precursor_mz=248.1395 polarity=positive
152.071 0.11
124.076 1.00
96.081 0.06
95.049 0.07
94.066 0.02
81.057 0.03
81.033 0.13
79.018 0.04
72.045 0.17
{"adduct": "[M+H]+", "formula": "C13H17N3O2", "precursor_ion": "C13H18N3O2+", "fragments": "124.076 C7H10NO+, 81.033 C5H5O+, 72.045 C3H6NO+", "smiles": "Cc1cc(C)n(Cc2ccc(C(=O)N(C)C)o2)n1", "instrument": "Bruker timsTOF Pro 2", "collision_energy": "40 eV", "ccs": "153.2"}
